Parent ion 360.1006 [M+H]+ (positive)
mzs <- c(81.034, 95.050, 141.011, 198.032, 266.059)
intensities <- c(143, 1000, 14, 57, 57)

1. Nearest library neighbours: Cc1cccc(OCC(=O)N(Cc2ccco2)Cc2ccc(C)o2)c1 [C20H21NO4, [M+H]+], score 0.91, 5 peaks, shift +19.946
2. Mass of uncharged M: 359.0924
3. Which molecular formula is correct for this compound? C19H18ClNO4
4. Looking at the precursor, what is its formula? C19H19ClNO4+
5. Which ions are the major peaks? 266.059 C13H13ClNO3+, 198.032 C9H9ClNO2+, 95.050 C6H7O+, 81.034 C5H5O+
6. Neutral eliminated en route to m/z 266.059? C6H6O
7. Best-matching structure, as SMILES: Cc1ccc(CN(Cc2ccco2)C(=O)COc2ccccc2Cl)o1
8. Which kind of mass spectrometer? Bruker timsTOF Pro 2
9. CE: stepped 20/40/60 eV
10. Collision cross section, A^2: 181.8
